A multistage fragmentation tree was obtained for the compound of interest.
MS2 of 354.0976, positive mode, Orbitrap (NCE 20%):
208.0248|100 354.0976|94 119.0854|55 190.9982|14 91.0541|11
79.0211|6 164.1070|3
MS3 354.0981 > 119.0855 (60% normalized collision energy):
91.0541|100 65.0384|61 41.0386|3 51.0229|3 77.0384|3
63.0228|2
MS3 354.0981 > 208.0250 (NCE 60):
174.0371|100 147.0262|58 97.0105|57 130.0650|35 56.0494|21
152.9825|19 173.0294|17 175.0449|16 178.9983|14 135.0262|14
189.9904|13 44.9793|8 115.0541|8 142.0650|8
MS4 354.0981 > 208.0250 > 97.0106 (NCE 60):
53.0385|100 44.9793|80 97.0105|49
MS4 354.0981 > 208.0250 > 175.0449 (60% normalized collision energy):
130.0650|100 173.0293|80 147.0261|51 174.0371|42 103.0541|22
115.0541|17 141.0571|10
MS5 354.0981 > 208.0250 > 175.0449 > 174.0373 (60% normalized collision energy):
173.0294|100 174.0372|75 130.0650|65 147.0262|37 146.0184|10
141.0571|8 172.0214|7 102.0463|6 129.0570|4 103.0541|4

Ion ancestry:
C20H20NOS2+ -(C11H9NOS2)-> C9H11+
C20H20NOS2+ -(C10H10O)-> C10H10NS2+ -(C5H5NS)-> C5H5S+
C20H20NOS2+ -(C10H10O)-> C10H10NS2+ -(HS)-> C10H9NS+ -(H)-> C10H8NS+
ADDUCT	[M+H-H2O]+
FORMULA	C20H21NO2S2
SMILES	CCC(C(=O)NCc1ccc(C(O)c2ccsc2)s1)c1ccccc1
